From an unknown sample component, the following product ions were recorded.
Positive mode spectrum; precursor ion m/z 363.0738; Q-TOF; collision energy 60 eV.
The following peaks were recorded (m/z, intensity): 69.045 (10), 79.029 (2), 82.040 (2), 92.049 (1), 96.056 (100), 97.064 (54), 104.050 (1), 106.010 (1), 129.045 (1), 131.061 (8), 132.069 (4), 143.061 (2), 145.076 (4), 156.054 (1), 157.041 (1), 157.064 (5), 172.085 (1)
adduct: [M+H]+
neutral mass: 362.0660
precursor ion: C13H14F3N4O3S+
formula: C13H13F3N4O3S
smiles: Cn1ccc(NS(=O)(=O)c2ccc(C(=O)NCC(F)(F)F)cc2)n1
name: 4-[(1-methyl-1H-pyrazol-3-yl)sulfamoyl]-N-(2,2,2-trifluoroethyl)benzamide
